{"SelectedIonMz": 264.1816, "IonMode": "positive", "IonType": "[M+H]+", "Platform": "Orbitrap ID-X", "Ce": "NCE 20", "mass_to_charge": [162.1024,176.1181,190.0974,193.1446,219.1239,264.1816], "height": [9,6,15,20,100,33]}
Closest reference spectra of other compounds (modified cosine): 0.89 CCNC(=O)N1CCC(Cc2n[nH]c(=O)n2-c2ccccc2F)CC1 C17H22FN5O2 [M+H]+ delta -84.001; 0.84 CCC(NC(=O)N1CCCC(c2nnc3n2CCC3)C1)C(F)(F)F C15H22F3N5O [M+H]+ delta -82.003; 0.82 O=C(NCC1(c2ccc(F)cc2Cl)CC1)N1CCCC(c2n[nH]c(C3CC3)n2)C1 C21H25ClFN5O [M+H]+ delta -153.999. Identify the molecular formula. C13H21N5O. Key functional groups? urea; pyrrolidine. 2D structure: n1c(C2CN(C(=O)NCC)CC2C2CC2)n[nH]c1C.
